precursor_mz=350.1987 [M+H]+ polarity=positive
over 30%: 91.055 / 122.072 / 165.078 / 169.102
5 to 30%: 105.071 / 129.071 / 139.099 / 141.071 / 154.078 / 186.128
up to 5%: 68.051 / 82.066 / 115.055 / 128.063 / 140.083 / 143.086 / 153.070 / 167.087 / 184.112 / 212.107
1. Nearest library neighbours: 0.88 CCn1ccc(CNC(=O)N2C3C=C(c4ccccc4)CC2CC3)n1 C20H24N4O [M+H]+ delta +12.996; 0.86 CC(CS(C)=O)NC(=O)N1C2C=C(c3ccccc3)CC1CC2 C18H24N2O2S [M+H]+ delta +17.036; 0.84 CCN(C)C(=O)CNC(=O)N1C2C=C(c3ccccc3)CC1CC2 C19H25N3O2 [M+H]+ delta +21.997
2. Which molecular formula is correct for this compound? C20H23N5O
3. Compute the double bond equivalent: 12
4. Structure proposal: O=C(NCc1nc(C2CC2)n[nH]1)N1C2C=C(c3ccccc3)CC1CC2
5. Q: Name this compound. N-[(3-cyclopropyl-1H-1,2,4-triazol-5-yl)methyl]-3-phenyl-8-azabicyclo[3.2.1]oct-2-ene-8-carboxamide
6. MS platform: Bruker timsTOF Pro 2
7. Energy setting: 40 eV
